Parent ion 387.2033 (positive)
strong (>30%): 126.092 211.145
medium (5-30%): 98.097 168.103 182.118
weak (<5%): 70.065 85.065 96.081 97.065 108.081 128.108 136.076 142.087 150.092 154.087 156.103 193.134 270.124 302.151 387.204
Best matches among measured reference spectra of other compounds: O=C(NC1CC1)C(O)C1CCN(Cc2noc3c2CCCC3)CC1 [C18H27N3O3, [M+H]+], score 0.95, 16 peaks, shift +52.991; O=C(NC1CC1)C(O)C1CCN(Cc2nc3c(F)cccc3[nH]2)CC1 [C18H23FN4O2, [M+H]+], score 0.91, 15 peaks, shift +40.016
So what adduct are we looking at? [M+H]+
What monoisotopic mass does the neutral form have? 386.1954
Candidate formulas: C20H26N4O4 (+1.6 ppm), C18H34ClF2O2P (+1.9 ppm), C20H26F4N2O (-5.4 ppm); 77 CHNOPSFCl formulas within 10 ppm
Assigned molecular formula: C20H26N4O4
Annotate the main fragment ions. 211.145 C11H19N2O2+; 168.103 C9H14NO2+; 126.092 C7H12NO+
Please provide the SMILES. O=C1CN(C(=O)CN2CCC(C(O)C(=O)NC3CC3)CC2)c2ccccc2N1
Which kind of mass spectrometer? Bruker timsTOF Pro 2
CE: 40 eV
CCS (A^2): 198.4
